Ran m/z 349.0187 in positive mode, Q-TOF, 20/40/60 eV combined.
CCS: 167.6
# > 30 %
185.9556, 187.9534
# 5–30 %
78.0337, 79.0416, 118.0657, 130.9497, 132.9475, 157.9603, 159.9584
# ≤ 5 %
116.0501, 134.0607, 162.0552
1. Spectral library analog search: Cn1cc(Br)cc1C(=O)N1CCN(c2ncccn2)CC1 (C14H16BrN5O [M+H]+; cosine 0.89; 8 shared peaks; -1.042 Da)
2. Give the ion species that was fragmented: [M+H]+
3. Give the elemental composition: C15H13BrN2O3
4. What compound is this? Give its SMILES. Cn1cc(Br)cc1C(=O)N1CC(C(=O)O)c2ccccc21
